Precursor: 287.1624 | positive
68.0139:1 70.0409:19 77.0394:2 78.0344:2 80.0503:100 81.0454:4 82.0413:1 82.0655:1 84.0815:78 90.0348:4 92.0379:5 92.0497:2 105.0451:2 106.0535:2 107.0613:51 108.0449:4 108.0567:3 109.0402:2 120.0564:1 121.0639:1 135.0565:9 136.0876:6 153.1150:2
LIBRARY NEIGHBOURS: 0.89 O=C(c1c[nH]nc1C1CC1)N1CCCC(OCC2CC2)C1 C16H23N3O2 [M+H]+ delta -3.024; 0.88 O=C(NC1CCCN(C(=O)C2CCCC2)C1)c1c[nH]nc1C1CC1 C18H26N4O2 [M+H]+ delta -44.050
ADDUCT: [M+H]+
CANDIDATE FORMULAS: C13H22F4O2 (-1.6 ppm), C14H18N6O (+3.2 ppm), C9H24FN4O3P (-6.6 ppm); 19 CHNOPSFCl formulas within 10 ppm
FORMULA: C14H18N6O
FRAGMENTS: 107.0613 C6H7N2+, 84.0815 C5H10N+, 80.0503 C5H6N+
SMILES: O=C(c1c[nH]nc1C1CC1)N1CCCCC1c1nnc[nH]1
INSTRUMENT: Bruker timsTOF Pro 2
COLLISION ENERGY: 60 eV
CCS: 165.5
